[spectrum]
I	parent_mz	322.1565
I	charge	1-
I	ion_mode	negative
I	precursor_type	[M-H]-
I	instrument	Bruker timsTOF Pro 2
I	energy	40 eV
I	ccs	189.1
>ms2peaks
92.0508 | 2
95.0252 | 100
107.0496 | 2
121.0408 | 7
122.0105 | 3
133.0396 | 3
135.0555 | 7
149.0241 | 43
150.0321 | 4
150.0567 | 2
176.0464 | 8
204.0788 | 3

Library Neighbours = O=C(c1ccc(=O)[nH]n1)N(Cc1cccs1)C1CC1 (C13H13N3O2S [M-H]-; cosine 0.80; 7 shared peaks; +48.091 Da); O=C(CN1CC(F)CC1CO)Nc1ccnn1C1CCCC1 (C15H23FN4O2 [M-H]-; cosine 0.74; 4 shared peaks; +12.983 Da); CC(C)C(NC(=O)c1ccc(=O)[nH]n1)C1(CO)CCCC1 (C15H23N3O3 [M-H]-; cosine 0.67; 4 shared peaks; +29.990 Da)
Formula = C19H21N3O2
Smiles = Cc1ccccc1C1CC(N(C(=O)c2ccc(=O)[nH]n2)C2CC2)C1
